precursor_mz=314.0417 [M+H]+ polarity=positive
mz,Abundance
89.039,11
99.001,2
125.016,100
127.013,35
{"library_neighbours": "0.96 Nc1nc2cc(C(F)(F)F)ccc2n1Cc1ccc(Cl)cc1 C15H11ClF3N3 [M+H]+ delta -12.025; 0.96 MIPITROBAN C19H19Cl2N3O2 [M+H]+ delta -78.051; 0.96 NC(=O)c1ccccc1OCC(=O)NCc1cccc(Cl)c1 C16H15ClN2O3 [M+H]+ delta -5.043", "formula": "C14H13ClFNO2S", "precursor_ion": "C14H14ClFNO2S+", "groups": "sulfonamide; benzene ring; aryl fluoride; aryl chloride", "smiles": "c1(F)cccc(S(=O)(=O)N(C)Cc2ccccc2Cl)c1", "name": "N-[(2-chlorophenyl)methyl]-3-fluoro-N-methylbenzene-1-sulfonamide", "instrument": "Bruker timsTOF Pro 2", "collision_energy": "stepped 20/40/60 eV", "ccs": "158.6"}
